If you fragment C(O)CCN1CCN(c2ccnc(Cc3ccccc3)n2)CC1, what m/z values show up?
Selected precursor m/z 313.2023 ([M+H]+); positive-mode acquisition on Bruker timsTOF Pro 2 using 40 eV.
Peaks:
84.081 = 5 (C5H10N+)
91.055 = 4 (C7H7+)
95.061 = 4 (C5H7N2+)
102.092 = 9 (C5H12NO+)
129.103 = 3 (C6H13N2O+)
143.119 = 3 (C7H15N2O+)
171.093 = 23 (C11H11N2+)
179.118 = 6
184.099 = 3
185.107 = 9
198.103 = 7 (C12H12N3+)
199.110 = 4
212.119 = 100 (C13H14N3+)
226.134 = 4 (C14H16N3+)
238.134 = 26 (C15H16N3+)
313.203 = 48 (C18H25N4O+)
CCS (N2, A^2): 185.1
